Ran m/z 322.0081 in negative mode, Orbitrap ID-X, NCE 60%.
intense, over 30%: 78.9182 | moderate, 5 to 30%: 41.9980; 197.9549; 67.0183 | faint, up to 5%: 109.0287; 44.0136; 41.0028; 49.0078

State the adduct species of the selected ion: [M-H]-. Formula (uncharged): C14H14BrNO3. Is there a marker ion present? 41.9980 = cyanate. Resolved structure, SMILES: O=C(NCCC(O)c1ccoc1)c1cccc(Br)c1.
